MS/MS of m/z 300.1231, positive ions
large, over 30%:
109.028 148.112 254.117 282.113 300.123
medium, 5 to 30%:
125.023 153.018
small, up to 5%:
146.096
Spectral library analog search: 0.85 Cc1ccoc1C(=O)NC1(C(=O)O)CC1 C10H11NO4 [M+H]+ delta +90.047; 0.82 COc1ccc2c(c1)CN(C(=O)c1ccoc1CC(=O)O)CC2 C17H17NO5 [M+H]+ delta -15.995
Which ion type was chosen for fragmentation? [M+H]+
Formulas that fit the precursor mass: C17H17NO4 (+0.2 ppm), C10H17N7O2S (-2.1 ppm), C12H26ClNOS2 (+4.6 ppm); 17 CHNOPSFCl formulas within 5 ppm
Formula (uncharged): C17H17NO4
Proposed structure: O=C(O)Cc1occc1C(=O)N1CCc2ccccc2CC1
Which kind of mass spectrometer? Orbitrap ID-X
Energy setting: NCE 20
